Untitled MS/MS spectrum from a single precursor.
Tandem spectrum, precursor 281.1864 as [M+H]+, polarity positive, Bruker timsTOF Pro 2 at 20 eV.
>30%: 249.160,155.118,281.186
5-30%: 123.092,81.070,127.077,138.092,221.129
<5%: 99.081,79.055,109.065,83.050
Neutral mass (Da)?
280.1787
Report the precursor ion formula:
C15H25N2O3+
Interpreted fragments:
249.160 C14H21N2O2+; 221.129 C12H17N2O2+; 155.118 C8H15N2O+; 123.092 C7H11N2+; 81.070 C6H9+
What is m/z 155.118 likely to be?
C8H15N2O+
Losses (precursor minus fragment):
CH4O (methanol) to 249.160
What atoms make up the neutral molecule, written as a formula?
C15H24N2O3
What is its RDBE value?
5
Functional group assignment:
methoxy
SMILES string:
COCCC1(c2noc(C3CCCOCC3)n2)CCC1
